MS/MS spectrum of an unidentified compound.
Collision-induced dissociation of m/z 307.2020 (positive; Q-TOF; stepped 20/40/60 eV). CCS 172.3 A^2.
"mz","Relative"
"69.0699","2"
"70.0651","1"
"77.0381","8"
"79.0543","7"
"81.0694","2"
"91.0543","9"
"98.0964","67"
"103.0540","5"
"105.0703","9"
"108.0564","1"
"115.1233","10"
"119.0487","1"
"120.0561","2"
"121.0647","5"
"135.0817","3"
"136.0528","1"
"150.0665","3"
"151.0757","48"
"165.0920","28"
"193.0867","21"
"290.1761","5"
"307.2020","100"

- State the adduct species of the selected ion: [M+H]+
- Mass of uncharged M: 306.1943
- Structurally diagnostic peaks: 91.0543 = benzyl/tropylium, 77.0381 = phenyl
- Best-fit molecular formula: C17H26N2O3
- What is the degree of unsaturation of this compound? 6
- List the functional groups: amide, methoxy, primary amine, benzene ring, piperidine
- Connectivity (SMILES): COc1cc(CCC(=O)N2CCC(N)CC2C)cc(OC)c1
